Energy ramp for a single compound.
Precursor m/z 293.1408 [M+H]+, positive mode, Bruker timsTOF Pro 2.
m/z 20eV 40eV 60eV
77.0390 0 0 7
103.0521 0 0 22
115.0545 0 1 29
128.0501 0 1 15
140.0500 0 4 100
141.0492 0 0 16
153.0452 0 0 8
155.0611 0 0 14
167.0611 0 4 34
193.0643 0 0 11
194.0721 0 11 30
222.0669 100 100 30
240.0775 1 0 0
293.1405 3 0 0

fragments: 222.0669 C13H8N3O+, 194.0721 C12H8N3+
formula: C17H16N4O
smiles: c1cccc(-c2ccnc3c(C(=O)N(C)C4CC4)cnn23)c1
